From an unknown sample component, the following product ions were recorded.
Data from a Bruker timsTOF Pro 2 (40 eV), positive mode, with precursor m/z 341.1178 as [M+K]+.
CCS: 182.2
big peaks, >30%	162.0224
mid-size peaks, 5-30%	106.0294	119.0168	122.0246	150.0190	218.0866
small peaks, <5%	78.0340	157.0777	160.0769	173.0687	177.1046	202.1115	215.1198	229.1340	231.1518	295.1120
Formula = C16H19FN4O
Smiles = Cc1c(NC2CCCN(c3ccccc3F)C2=O)cnn1C
